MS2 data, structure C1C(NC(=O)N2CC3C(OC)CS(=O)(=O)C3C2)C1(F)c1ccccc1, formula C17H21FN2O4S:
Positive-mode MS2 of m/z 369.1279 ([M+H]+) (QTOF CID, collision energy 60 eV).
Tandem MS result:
{"data": [[68.0505,12,"C4H6N+"],[70.0667,16,"C4H8N+"],[77.0394,41],[78.0354,15],[79.0549,26],[97.0649,12,"C6H9O+"],[103.0552,11],[105.0010,27,"C3H5O2S+"],[115.0553,100],[120.9958,39,"C3H5O3S+"],[135.0613,16,"C9H8F+"],[192.0699,12,"C7H14NO3S+"]]}
